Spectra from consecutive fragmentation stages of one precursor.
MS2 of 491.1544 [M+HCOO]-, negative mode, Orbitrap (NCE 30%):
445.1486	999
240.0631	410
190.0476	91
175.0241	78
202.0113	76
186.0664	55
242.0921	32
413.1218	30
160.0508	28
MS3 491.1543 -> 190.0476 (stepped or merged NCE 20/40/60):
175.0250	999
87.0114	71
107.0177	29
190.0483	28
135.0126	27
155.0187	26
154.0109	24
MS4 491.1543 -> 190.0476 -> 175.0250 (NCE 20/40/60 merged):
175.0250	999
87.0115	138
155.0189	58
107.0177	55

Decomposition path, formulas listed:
C23H22F3N4O5- -(C12H16FN3O5)-> C11H6F2N- -(CH3)-> C10H3F2N-
1. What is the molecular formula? C22H21F3N4O3
2. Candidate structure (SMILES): c1cc(OC)c(NC(=O)C2CCCN(c3ccc(-c4ccco4)nn3)C2)cc1C(F)(F)F
